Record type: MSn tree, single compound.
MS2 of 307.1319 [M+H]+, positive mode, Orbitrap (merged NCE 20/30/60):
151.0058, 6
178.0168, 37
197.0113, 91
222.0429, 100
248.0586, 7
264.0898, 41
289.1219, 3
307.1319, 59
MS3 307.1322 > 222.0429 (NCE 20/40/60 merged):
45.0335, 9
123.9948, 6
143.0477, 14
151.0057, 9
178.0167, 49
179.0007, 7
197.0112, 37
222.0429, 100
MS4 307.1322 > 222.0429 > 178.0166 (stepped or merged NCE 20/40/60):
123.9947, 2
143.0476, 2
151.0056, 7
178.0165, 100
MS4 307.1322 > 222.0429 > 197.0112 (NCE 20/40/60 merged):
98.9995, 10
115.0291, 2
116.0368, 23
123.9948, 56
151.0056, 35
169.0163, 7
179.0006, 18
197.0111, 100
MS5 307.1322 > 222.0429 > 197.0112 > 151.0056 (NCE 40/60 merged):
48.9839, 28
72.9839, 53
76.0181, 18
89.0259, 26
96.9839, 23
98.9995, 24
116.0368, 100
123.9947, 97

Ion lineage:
C15H20ClN4O+ -(C5H11N)-> C10H9ClN3O+ -(C2H4O)-> C8H5ClN3+
- Top-ranked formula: C15H19ClN4O
- Which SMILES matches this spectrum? CCCN1CCN(C(=O)c2cn3cc(Cl)ccc3n2)CC1
- Name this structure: 1-{6-CHLOROIMIDAZO[1,2-A]PYRIDINE-2-CARBONYL}-4-PROPYLPIPERAZINE
